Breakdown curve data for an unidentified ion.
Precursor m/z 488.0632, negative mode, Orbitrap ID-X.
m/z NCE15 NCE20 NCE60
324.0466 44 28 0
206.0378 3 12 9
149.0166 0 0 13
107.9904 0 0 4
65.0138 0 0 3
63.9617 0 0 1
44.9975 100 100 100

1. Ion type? [M+HCOO]-
2. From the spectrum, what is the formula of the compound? C17H21N3O5S3
3. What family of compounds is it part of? Carboxylic acid derivatives
4. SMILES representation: CN(C(=O)c1cc(-c2cccs2)n(C2CCS(=O)(=O)C2)n1)C1CCS(=O)(=O)C1
